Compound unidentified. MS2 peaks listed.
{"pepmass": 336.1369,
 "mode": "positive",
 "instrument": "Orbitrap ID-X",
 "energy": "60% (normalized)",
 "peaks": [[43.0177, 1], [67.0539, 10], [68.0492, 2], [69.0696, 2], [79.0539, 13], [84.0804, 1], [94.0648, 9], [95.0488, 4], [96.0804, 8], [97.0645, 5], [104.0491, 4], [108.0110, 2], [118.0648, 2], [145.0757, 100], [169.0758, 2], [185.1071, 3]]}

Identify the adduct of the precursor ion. [M+H]+. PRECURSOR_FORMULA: C16H22N3O3S+. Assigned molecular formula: C16H21N3O3S. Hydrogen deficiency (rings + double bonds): 8. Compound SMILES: CS(=O)(=O)NC1CC(Cn2ccnc2-c2ccccc2)CC1O.
